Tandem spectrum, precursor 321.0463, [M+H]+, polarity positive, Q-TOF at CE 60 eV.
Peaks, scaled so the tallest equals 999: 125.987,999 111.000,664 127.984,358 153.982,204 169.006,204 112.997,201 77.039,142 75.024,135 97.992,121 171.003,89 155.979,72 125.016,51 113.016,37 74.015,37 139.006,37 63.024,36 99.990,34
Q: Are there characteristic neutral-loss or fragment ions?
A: 125.016 = chlorobenzyl, 77.039 = phenyl
Q: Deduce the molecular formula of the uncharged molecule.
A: C15H13ClN2O2S
Q: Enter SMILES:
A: COc1ccc(Cl)cc1C(=O)Nc1sc(C)c(C)c1C#N
